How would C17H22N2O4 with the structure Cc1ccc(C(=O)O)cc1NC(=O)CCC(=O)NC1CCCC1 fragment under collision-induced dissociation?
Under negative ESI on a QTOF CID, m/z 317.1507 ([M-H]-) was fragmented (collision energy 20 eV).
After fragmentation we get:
Product m/z	RelativeIntensity
150.056	1.00
317.150	0.23
166.087	0.12
106.065	0.09
CCS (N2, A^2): 184.4
